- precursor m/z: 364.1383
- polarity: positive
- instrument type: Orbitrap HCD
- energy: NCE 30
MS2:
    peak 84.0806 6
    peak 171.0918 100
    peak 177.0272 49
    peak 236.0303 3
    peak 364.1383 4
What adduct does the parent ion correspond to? [M+H]+. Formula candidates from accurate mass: C12H22N5O6P (+0.7 ppm), C11H24ClF2N5O2S (+0.8 ppm), C17H16F3N5O (+0.9 ppm), C11H21N7O5S (-4.0 ppm), C16H21ClF3N3O (-4.1 ppm); 44 CHNOPSFCl formulas within 5 ppm. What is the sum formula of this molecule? C17H16F3N5O. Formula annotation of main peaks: 177.0272 C6H4F3N2O+, 171.0918 C11H11N2+. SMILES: Cn1cc(C(=O)NCCc2ccn(-c3ccccc3)n2)c(C(F)(F)F)n1.
